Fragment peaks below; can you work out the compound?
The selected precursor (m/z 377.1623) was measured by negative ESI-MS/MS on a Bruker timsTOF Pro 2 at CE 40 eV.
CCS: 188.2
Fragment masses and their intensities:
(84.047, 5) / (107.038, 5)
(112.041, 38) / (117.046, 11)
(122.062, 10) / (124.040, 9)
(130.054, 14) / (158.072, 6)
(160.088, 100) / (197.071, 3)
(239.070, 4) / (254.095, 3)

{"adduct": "[M-H]-", "formula": "C21H22N4O3", "smiles": "O=C1CC(C(=O)N(C)Cc2nc3ccccc3[nH]2)CN1c1cccc(OC)c1"}
